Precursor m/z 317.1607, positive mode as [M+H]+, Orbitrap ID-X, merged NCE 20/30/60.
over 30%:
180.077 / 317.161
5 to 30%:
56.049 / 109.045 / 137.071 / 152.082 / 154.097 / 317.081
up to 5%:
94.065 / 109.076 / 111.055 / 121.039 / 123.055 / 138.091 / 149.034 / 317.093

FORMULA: C16H20N4O3
SMILES: c1(OC)ccc(NC(=O)Nc2c(C)nc(OC)nc2C)c(C)c1
